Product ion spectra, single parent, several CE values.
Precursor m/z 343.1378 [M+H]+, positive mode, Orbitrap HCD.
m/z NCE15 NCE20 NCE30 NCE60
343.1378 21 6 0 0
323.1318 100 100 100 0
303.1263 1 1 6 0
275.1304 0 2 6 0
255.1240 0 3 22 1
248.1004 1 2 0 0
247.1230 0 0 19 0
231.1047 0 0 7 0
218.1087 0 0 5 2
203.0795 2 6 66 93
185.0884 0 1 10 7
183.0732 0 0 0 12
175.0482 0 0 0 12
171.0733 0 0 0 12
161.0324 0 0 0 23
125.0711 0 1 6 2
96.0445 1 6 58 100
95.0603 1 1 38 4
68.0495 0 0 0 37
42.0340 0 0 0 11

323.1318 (C15H17F2N4O2+) is most intense at low collision energy but is overtaken by 96.0445 (C5H6NO+) at high collision energy.
1. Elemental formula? C15H17F3N4O2
2. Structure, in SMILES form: Cc1cc(CNC(=O)Cn2nc(C(F)(F)F)c3c2CCCC3)on1
3. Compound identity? N-[(3-methyl-1,2-oxazol-5-yl)methyl]-2-[3-(trifluoromethyl)-4,5,6,7-tetrahydro-1H-indazol-1-yl]acetamide
